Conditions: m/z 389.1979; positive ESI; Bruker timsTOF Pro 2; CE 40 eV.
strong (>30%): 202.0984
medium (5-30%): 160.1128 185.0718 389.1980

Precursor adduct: [M+H]+. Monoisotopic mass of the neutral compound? 388.1899. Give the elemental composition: C23H24N4O2. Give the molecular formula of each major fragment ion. 202.0984 C11H12N3O+; 185.0718 C11H9N2O+; 160.1128 C11H14N+. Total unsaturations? 14. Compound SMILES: Cc1ccc(N2CCCC(NC(=O)c3ccc4nc5n(c4c3)CCC5)C2=O)cc1.
